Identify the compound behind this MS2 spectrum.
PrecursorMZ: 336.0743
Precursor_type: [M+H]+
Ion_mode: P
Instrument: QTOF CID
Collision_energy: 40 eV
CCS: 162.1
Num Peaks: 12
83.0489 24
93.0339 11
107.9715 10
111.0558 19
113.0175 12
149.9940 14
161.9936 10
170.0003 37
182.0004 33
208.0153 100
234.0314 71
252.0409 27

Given [M+H]+, one obtains M = 336.0743 - 1.0073 = 335.0670 Da.
87 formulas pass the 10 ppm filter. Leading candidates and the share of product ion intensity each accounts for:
C12H16F2N3O2PS +0.4 ppm, 100%
C10H15Cl2N7O2 +1.8 ppm, 97%
C11H12F3N5O2S +1.9 ppm, 100%
C9H15ClN7O3P +2.3 ppm, 100%
Both C11H12F3N5O2S and C9H15ClN7O3P annotate the same product ions, yet the formula is C11H12F3N5O2S (+1.9 ppm, RDBE 7).
Fragment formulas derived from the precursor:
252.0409 C8H9F3N3OS+, loss of C3H4N2O
234.0314 C8H7F3N3S+, loss of C3H6N2O2
208.0153 C6H5F3N3S+, loss of C5H8N2O2
182.0004 C4H3F3N3S+, loss of C7H10N2O2
170.0003 C3H3F3N3S+, loss of C8H10N2O2
161.9936 C4H2F2N3S+, loss of C7H11FN2O2
111.0558 C5H7N2O+, loss of C6H6F3N3OS
83.0489 C5H7O+, loss of C6H6F3N5OS
Substructures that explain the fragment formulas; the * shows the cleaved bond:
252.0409 *C1CCC(CNc2nc(C(F)(F)F)ns2)O1
208.0153 *CC(*)CNc1nc(C(F)(F)F)ns1
182.0004 *CNc1nc(C(F)(F)F)ns1
170.0003 *Nc1nc(C(F)(F)F)ns1
These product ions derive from Cc1noc(C2CCC(CNc3nc(C(F)(F)F)ns3)O2)n1, molecular formula C11H12F3N5O2S.
